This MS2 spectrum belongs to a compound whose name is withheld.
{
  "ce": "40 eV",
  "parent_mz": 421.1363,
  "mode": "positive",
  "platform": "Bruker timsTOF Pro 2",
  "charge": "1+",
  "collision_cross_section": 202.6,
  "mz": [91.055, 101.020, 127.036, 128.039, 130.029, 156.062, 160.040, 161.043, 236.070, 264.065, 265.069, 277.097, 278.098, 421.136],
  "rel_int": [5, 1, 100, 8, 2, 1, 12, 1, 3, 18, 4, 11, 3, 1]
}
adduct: [M+H]+
formula: C24H18F2N2O3
smiles: N1(Cc2ccc(C(=O)N(C)Cc3ccc(F)c(F)c3)cc2)C(=O)c2ccccc2C1=O
